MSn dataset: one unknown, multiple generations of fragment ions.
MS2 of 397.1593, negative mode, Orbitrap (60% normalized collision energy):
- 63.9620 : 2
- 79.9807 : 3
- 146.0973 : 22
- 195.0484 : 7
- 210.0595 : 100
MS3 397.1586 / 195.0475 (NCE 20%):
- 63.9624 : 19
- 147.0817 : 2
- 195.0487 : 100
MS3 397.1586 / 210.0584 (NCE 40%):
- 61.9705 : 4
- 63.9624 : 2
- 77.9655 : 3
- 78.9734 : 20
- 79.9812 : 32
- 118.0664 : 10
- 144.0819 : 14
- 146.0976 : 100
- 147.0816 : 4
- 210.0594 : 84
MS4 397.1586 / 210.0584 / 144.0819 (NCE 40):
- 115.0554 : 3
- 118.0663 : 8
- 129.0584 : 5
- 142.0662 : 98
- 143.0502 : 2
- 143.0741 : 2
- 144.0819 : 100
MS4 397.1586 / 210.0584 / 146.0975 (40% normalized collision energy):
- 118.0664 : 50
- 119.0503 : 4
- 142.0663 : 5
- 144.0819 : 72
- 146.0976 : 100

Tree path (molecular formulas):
C22H25N2O3S-, minus C12H14N2O gives C10H11O2S-
C22H25N2O3S-, minus C12H13NO gives C10H12NO2S-, minus H2O2S gives C10H10N-
C22H25N2O3S-, minus C12H13NO gives C10H12NO2S-, minus O2S gives C10H12N-
{"adduct": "[M-H]-", "formula": "C22H26N2O3S", "smiles": "Cc1ccc(N2CC(CNS(=O)(=O)c3ccc4c(c3)CCCC4)CC2=O)cc1"}
